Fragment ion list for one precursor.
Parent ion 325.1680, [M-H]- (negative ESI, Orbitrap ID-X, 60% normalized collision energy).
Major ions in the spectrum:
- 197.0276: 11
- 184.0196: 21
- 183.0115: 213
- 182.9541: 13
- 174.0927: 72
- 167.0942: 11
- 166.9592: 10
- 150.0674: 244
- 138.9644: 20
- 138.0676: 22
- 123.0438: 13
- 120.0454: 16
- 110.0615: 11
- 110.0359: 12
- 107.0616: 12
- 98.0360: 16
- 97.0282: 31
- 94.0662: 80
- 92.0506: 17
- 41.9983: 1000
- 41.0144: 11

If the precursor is [M-H]-, then M = 325.1680 + 1.0073 = 326.1753 Da.
16 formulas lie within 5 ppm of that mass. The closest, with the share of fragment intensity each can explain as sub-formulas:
C15H23FN4O3 -0.4 ppm, 84%
C16H27N2O3P -2.0 ppm, 66%
C9H24FN8O2P +2.7 ppm, 70%
C18H22N4O2 +3.1 ppm, 84%
Parsimony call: C18H22N4O2 (+3.1 ppm, RDBE 10) beats C15H23FN4O3, which covers the fragments equally but needs more heteroatom kinds.
Here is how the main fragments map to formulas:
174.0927 C11H12NO-, loss of C7H9N3O
150.0674 C7H8N3O-, loss of C11H13NO
97.0282 C3H3N3O-, loss of C15H18NO
94.0662 C6H8N-, loss of C12H13N3O2
41.9983 CNO-, loss of C17H21N3O; cyanate
Bond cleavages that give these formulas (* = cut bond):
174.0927 *N(*)C(=O)c1ccc2c(c1)CCCC2
150.0674 *CCCCC(*)c1nc(=O)[nH][nH]1
97.0282 *C(*)c1nc(=O)[nH][nH]1
Final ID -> O=C(c1ccc2c(c1)CCCC2)N1CCCCC1c1nc(=O)[nH][nH]1 | C18H22N4O2
